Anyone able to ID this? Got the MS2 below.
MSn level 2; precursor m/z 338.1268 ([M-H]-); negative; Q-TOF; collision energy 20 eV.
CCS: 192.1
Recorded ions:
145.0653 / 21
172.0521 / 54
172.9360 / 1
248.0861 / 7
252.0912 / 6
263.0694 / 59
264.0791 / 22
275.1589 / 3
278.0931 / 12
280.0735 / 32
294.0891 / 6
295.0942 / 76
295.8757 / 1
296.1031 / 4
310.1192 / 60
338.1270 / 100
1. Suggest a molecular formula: C17H17N5O3
2. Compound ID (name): 2,5-dimethoxy-N-[4-methyl-3-(1H-1,2,3,4-tetrazol-1-yl)phenyl]benzamide
3. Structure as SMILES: C(=O)(Nc1ccc(C)c(-n2cnnn2)c1)c1cc(OC)ccc1OC
